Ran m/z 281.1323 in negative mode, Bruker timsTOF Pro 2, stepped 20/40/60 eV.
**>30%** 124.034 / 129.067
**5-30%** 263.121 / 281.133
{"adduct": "[M-H]-", "formula": "C14H19FN2O3", "neutral_losses": "H2O (water) to 263.121", "groups": "amide; alcohol; methoxy; secondary amine; benzene ring; pyrrolidine; aryl fluoride", "smiles": "COc1ccc(CCNC(=O)C2CC(O)CN2)cc1F", "name": "(2R,4R)-N-[2-(3-fluoro-4-methoxyphenyl)ethyl]-4-hydroxypyrrolidine-2-carboxamide"}
